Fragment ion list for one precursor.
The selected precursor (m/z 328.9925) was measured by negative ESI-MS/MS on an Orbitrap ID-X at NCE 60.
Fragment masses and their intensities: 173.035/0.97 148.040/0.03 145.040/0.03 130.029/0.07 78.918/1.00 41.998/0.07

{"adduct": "[M-H]-", "formula": "C15H11BrN2O2", "smiles": "O=C1Cc2cc(NC(=O)c3ccc(Br)cc3)ccc2N1"}
